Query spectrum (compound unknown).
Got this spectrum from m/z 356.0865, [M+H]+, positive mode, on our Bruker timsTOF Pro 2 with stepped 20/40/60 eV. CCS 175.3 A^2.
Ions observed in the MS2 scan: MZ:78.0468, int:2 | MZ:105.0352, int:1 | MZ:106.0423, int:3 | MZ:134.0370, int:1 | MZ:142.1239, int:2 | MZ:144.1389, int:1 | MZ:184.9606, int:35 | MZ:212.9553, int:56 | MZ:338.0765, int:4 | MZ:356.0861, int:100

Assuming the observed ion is [M+H]+, M is 356.0865 - 1.0073 = 355.0792 Da.
The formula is C16H22BrNO3 (+2.6 ppm, RDBE 6).
Annotated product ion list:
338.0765 C16H21BrNO2+, loss of water (H2O)
212.9553 C8H6BrO2+, loss of C8H17NO
184.9606 C7H6BrO+, loss of C9H17NO2
Fragments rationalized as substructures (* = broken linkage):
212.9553 *Cc1ccc(C(=O)O)cc1Br
184.9606 *C(=O)c1ccc(*)c(Br)c1
The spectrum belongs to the C16H22BrNO3 compound CCCC1(CO)CCN(Cc2ccc(C(=O)O)cc2Br)C1.
